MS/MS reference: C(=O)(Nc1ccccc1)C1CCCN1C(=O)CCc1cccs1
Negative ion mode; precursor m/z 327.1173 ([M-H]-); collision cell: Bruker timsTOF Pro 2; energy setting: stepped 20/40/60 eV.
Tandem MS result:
>30%: m/z 92.0509 [C6H6N-],189.1034 [C11H13N2O-]
5-30%: m/z 234.0600 [C12H12NO2S-],327.1187 [C18H19N2O2S-]
<5%: m/z 161.0717 [C9H9N2O-]
CCS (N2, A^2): 179.7
